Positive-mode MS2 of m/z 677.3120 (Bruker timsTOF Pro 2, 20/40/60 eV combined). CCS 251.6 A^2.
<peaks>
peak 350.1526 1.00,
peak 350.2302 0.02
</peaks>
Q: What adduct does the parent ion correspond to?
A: [2M+Na]+
Q: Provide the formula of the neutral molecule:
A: C16H18FN7
Q: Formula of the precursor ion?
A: C32H36F2N14Na+
